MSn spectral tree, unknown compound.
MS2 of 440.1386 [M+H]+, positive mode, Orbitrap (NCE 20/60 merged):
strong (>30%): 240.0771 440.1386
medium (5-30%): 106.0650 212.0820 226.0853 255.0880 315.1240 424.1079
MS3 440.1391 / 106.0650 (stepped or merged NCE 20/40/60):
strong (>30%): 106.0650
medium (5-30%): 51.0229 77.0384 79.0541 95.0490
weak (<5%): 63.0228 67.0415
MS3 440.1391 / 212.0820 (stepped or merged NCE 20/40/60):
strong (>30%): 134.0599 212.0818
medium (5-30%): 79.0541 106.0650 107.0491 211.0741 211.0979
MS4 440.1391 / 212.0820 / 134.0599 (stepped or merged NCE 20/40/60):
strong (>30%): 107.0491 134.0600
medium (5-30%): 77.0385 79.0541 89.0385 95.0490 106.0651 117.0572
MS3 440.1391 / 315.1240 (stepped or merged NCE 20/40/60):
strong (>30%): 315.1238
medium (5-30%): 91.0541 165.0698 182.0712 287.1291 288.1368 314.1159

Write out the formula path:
C21H22N5O4S+, minus C14H14N4O4S gives C7H8N+
C21H22N5O4S+, minus C9H12N2O3S gives C12H10N3O+
C21H22N5O4S+, minus C2H7NO3S gives C19H15N4O+
Q: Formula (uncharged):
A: C21H21N5O4S
Q: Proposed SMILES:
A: COc1ccc(-c2cnc3ccc(NCc4ccc(S(N)(=O)=O)cc4)nn23)cc1OC
Q: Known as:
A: IRAK inhibitor 3
